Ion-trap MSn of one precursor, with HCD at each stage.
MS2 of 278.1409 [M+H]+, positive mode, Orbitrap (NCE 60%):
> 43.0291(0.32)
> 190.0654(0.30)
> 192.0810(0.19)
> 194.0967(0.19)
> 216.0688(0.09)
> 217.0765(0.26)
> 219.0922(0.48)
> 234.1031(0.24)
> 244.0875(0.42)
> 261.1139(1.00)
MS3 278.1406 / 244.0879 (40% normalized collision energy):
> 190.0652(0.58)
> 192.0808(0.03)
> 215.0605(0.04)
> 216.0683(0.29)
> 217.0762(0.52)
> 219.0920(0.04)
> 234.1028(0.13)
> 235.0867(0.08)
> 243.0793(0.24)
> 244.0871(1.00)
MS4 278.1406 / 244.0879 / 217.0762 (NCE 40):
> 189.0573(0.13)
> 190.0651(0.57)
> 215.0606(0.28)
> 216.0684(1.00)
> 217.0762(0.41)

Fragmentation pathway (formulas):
C16H16N5+, minus H6N2 gives C16H10N3+, minus CHN gives C15H9N2+
Formula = C16H15N5
Class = Indoles
Name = dapi
Smiles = N=C(N)c1ccc(-c2cc3ccc(C(=N)N)cc3[nH]2)cc1
